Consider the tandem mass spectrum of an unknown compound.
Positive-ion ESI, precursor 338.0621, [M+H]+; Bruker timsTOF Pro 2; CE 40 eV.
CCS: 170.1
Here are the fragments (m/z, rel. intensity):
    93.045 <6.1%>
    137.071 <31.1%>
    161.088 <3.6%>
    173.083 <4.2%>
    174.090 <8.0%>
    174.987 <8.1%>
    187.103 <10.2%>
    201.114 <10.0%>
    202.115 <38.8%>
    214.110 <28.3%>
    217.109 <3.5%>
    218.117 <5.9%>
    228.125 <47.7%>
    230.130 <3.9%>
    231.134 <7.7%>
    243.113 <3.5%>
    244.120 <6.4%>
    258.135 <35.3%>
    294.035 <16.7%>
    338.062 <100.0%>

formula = C13H16BrN5O
smiles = Cc1nn(-c2cc(N3CCOCC3)ncn2)c(C)c1Br
name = 4-[6-(4-bromo-3,5-dimethyl-1H-pyrazol-1-yl)pyrimidin-4-yl]morpholine
